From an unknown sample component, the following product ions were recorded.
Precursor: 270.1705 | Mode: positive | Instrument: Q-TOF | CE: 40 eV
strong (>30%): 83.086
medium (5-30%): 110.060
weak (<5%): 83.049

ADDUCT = [M+H]+
FORMULA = C14H23NO4
SMILES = COCC1(C(=O)O)CCN(C(=O)C2(C)CCCC2)C1
